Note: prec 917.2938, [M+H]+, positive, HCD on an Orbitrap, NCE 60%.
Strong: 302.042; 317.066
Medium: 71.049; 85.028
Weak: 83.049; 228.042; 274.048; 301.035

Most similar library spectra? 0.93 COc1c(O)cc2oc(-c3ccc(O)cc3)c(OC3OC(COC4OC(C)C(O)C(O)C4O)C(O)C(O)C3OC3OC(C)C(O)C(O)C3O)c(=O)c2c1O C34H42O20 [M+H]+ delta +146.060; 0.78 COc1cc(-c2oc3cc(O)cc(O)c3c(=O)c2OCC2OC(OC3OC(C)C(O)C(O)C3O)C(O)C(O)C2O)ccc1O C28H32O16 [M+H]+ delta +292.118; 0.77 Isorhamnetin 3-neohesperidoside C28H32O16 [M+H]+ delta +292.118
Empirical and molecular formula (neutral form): C40H52O24
Exercise: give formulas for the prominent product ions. 85.028 C4H5O2+; 71.049 C4H7O+
How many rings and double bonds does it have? 15
Proposed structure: COc1c(OC2OC(C)C(O)C(O)C2O)cc2oc(-c3ccc(O)cc3)c(OC3OC(COC4OC(C)C(O)C(O)C4O)C(O)C(O)C3OC3OC(C)C(O)C(O)C3O)c(=O)c2c1O
